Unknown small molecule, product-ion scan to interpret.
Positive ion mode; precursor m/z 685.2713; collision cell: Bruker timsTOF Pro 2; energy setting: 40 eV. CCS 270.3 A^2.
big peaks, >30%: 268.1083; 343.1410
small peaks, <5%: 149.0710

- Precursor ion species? [2M+H]+
- exact_mass_neutral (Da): 342.1328
- Assigned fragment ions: 268.1083 C15H14N3O2+, 149.0710 C8H9N2O+
- What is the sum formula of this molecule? C17H18N4O4
- Double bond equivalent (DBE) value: 11
- What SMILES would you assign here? O=C(O)CNC(=O)c1ccc(NC(=O)c2cnn3c2CCCC3)cc1
